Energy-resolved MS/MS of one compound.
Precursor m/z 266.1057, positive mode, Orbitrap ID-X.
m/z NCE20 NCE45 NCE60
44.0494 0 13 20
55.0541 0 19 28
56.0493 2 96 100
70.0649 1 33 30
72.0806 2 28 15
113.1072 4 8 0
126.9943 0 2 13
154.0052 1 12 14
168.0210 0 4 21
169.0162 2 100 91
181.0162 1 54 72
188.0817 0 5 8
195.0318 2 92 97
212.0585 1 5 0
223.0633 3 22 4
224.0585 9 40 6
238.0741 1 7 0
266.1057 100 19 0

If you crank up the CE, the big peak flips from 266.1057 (C13H17ClN3O+) to 56.0493 (C3H6N+).
ADDUCT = [M+H]+
FRAGMENTS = 224.0585 C10H11ClN3O+; 223.0633 C11H12ClN2O+; 195.0318 C9H8ClN2O+; 181.0162 C8H6ClN2O+; 169.0162 C7H6ClN2O+; 154.0052 C7H5ClNO+; 72.0806 C4H10N+; 70.0649 C4H8N+
FORMULA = C13H16ClN3O
SMILES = CC1CCN(c2nc3cc(Cl)ccc3o2)CCN1
